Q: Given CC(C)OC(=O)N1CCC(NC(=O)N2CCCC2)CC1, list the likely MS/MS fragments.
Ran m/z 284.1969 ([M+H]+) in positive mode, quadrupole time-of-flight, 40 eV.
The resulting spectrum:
72.081	13	C4H10N+
84.081	20	C5H10N+
98.060	100	C5H8NO+
99.058	15
115.087	6	C5H11N2O+
127.087	34	C6H11N2O+
128.071	3	C6H10NO2+
224.140	3	C11H18N3O2+
Collision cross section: 168.7
